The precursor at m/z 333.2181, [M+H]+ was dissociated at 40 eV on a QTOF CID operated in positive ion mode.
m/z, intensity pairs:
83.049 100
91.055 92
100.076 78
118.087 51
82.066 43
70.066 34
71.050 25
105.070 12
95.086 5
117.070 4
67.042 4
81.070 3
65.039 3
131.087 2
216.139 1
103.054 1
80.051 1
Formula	C19H28N2O3
Rdbe	7
Smiles	O=C(NCC1(O)CCOC1)NCC1(Cc2ccccc2)CCCC1
